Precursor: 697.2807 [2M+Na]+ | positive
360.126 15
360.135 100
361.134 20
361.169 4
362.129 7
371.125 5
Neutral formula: C16H23N3O3S
State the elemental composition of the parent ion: C32H46N6NaO6S2+
Instrument: Bruker timsTOF Pro 2
Energy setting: 40 eV
Collision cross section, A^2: 257.4
